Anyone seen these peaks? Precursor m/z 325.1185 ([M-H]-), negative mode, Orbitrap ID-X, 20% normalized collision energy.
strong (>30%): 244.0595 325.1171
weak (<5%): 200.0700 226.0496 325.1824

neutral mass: 326.1267
candidate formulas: C13H18F4N2O3 (+1.3 ppm), C18H18N2O4 (-2.7 ppm), C17H21F2O2P (+3.2 ppm); 28 CHNOPSFCl formulas within 5 ppm
formula: C18H18N2O4
fragments: 200.0700 C12H10NO2-
smiles: C(NC(=O)c1ccc2c(c1)C(=O)N(Cc1ccco1)C2=O)C(C)C
